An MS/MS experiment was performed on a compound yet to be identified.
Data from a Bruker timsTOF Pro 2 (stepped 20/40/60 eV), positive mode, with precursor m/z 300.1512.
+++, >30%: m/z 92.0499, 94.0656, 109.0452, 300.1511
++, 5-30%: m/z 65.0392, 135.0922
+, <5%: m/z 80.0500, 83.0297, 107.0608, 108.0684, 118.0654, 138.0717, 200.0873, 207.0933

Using [M+H]+, the arithmetic 300.1512 - 1.0073 gives 299.1439 Da for M.
Mass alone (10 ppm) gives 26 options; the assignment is C17H18FN3O, error +1.8 ppm, RDBE 10.
Breaking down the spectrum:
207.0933 C11H12FN2O+, loss of C6H7N
138.0717 C8H9FN+, loss of C9H10N2O
135.0922 C8H11N2+, loss of C9H8FNO
109.0452 C7H6F+, loss of C10H13N3O; fluorobenzyl
107.0608 C6H7N2+, loss of C11H12FNO
94.0656 C6H8N+, loss of C11H11FN2O
92.0499 C6H6N+, loss of C11H13FN2O
80.0500 C5H6N+, loss of C12H13FN2O
For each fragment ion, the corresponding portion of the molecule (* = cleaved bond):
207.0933 *NC1CCN(Cc2ccc(F)cc2)C1=O
138.0717 *CN(*)Cc1ccc(F)cc1
135.0922 *CC(*)NCc1cccnc1
109.0452 *Cc1ccc(F)cc1
So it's O=C1C(NCc2cccnc2)CCN1Cc1ccc(F)cc1, which fits C17H18FN3O.
FYI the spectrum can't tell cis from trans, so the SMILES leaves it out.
